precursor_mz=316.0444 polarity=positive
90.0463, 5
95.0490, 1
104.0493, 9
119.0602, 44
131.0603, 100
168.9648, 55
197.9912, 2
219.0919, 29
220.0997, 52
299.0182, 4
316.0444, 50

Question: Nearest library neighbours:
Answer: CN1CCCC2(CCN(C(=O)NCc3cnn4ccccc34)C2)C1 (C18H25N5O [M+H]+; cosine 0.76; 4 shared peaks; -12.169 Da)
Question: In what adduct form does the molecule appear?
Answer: [M+H]+
Question: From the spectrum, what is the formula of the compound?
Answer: C15H14BrN3
Question: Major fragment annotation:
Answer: 220.0997 C15H12N2+; 168.9648 C7H6Br+; 131.0603 C8H7N2+
Question: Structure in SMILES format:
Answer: Brc1ccc(CNCc2nc3ccccc3[nH]2)cc1
Question: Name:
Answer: 1H-benzimidazol-2-yl-N-(4-bromobenzyl)methanamine
Question: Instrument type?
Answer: Orbitrap ID-X
Question: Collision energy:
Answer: stepped or merged NCE 20/30/60
